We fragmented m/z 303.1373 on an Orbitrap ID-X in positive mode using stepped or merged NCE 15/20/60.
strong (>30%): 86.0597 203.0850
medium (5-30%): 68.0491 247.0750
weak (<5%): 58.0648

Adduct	[M+H]+
Formula	C13H22N2O4S
Smiles	CC(C)(C)OC(=O)N1CC(O)CC1C(=O)N1CCSC1
